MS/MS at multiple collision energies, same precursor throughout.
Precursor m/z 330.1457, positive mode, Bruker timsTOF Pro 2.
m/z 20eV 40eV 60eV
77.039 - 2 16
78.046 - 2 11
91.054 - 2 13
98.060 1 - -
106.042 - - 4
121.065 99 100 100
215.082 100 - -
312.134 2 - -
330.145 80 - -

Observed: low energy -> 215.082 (C12H11N2O2+) base peak; high energy -> 121.065 (C8H9O+) base peak.
Identify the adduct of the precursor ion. [M+H]+
Fragmentation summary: 215.082 C12H11N2O2+; 121.065 C8H9O+; 91.054 C7H7+; 78.046 C6H6+; 77.039 C6H5+
Assigned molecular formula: C17H19N3O4
In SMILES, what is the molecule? c1(C(=O)N2CCC(C(=O)O)C2)cnn(Cc2ccc(OC)cc2)c1
